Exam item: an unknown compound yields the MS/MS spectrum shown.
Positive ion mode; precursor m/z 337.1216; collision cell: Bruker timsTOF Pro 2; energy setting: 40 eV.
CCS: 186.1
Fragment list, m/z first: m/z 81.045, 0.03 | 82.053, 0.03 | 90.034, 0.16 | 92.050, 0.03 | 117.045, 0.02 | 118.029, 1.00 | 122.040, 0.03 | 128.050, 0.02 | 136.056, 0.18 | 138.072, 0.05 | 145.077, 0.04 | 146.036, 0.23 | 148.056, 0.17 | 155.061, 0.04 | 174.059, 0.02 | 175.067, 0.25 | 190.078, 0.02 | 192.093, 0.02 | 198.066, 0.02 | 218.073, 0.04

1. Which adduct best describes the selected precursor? [M+H]+
2. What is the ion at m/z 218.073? C11H9FN3O+
3. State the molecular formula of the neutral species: C17H13FN6O
4. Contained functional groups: amide, benzene ring, pyrazole, aryl fluoride
5. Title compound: N-[1-(2-fluorophenyl)-5-methyl-1H-pyrazol-4-yl]-1H-1,2,3-benzotriazole-5-carboxamide
6. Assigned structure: Cc1c(NC(=O)c2ccc3[nH]nnc3c2)cnn1-c1ccccc1F
